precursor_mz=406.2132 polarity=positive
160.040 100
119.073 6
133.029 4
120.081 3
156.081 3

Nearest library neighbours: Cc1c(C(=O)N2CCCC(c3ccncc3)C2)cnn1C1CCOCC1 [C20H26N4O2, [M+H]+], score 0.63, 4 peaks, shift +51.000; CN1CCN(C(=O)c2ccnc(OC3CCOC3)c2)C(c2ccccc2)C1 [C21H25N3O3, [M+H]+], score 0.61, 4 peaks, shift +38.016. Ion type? [M+H]+. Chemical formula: C24H27N3O3. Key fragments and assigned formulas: 160.040 C9H6NO2+, 156.081 C11H10N+, 133.029 C8H5O2+, 120.081 C8H10N+, 119.073 C8H9N+. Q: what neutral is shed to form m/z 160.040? C15H22N2O. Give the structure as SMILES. C(CN1C(=O)c2ccccc2C1=O)C(=O)NCc1ccc(CN2CCCCC2)cc1. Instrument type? Bruker timsTOF Pro 2. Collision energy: 60 eV. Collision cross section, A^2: 189.5.
